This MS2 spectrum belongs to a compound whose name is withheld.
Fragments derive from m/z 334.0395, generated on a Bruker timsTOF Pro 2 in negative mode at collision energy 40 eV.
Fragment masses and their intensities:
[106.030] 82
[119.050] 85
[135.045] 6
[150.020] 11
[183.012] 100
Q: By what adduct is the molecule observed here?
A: [M-H]-
Q: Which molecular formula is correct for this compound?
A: C15H13NO6S
Q: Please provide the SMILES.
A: O=S(=O)(Nc1ccc(C(=O)O)cc1O)c1ccc2c(c1)COC2
Q: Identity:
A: 4-(1,3-dihydro-2-benzofuran-5-sulfonamido)-3-hydroxybenzoic acid
